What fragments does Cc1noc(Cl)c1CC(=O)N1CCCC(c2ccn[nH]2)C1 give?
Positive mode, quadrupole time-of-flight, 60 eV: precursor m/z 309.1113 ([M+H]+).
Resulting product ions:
81.0446 100 C4H5N2+
75.9948 52 C2H3ClN+
123.0920 23 C7H11N2+
70.0649 22 C4H8N+
83.0603 22 C4H7N2+
135.0921 19 C8H11N2+
107.0606 19 C6H7N2+
80.0493 16 C5H6N+
121.0766 15 C7H9N2+
150.1027 14 C8H12N3+
133.0757 13 C8H9N2+
